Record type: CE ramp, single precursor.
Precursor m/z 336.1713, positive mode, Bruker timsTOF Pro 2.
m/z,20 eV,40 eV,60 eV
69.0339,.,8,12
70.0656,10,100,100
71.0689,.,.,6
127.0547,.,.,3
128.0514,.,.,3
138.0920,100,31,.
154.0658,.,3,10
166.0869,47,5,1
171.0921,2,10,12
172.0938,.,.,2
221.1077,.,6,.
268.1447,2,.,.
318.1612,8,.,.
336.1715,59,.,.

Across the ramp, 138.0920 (C8H12NO+) is the base peak at the low end and 70.0656 (C4H8N+) at the high end.
1. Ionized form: [M+H]+
2. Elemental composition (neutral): C20H21N3O2
3. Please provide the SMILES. O=C(Nc1ccc(-c2ccccc2)cn1)C1CCCN1C(=O)C1CC1
